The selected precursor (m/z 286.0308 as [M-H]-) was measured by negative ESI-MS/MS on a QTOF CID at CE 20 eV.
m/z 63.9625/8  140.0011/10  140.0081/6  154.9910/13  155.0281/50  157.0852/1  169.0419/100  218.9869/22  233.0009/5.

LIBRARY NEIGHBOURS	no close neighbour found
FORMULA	C12H14ClNO3S
PRECURSOR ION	C12H13ClNO3S-
SMILES	S(=O)(=O)(CCCC#N)Cc1ccc(OC)c(Cl)c1
NAME	4-[(3-chloro-4-methoxyphenyl)methanesulfonyl]butanenitrile
